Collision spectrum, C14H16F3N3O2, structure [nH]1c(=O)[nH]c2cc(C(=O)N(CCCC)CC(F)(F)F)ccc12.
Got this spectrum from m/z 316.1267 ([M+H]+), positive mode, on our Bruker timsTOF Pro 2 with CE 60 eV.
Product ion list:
strong (>30%): 105.045 133.040 134.048 135.055 107.061
medium (5-30%): 106.010 161.036 92.050 80.050 93.057 78.034 190.062 159.042
weak (<5%): 160.050 79.042 148.063 108.045 177.064 90.035 131.048
CCS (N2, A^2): 246.3
